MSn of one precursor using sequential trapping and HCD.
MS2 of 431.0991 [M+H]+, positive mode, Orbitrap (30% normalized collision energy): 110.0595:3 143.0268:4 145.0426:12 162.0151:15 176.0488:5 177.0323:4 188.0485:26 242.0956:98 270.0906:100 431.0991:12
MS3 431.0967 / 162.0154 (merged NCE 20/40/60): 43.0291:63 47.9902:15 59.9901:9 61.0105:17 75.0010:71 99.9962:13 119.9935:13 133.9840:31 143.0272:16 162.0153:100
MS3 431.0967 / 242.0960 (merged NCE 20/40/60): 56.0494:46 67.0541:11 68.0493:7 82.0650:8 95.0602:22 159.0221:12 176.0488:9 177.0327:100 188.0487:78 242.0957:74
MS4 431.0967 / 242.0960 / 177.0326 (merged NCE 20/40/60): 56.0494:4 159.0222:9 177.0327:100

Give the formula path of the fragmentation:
C15H23N6O3S3+, minus C11H15N3O3S gives C4H8N3S2+
C15H23N6O3S3+, minus C5H7N3OS2 gives C10H16N3O2S+
formula: C15H22N6O3S3
name: 1-[(1-ETHYL-1H-IMIDAZOL-4-YL)SULFONYL]-N-[5-(ETHYLSULFANYL)-1,3,4-THIADIAZOL-2-YL]PIPERIDINE-4-CARBOXAMIDE
smiles: S(=O)(=O)(c1cn(CC)cn1)N1CCC(C(=O)Nc2nnc(SCC)s2)CC1
